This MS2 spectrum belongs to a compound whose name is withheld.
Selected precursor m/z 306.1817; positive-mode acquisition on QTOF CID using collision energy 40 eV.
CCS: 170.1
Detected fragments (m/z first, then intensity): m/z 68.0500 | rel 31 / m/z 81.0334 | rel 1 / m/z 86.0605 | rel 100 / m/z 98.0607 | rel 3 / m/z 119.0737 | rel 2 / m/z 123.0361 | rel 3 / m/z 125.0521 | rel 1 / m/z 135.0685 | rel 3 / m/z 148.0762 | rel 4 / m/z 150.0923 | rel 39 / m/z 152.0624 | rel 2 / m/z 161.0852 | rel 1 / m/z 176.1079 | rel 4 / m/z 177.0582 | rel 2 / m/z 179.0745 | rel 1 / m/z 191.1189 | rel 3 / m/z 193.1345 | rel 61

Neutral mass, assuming [M+H]+: 306.1817 - 1.0073 = 305.1744 Da.
Note: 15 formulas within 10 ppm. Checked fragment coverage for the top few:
C16H23N3O3 +1.6 ppm, 96%
C10H24N7O2P +5.0 ppm, 96%
C9H20FN9O2 +6.6 ppm, 95%
Candidate C16H23N3O3 preferred (+1.6 ppm, RDBE 7); candidates such as C10H24N7O2P achieve the same coverage only with more heteroatom kinds.
MS2 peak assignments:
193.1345 C11H17N2O+, loss of C5H7NO2
176.1079 C11H14NO+, loss of C5H10N2O2
150.0923 C9H12NO+, loss of C7H12N2O2
148.0762 C9H10NO+, loss of C7H14N2O2
86.0605 C4H8NO+, loss of C12H16N2O2
68.0500 C4H6N+, loss of C12H18N2O3
Correct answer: COc1cccc(N2CCN(C(=O)C3CC(O)CN3)CC2)c1 with formula C16H23N3O3
Because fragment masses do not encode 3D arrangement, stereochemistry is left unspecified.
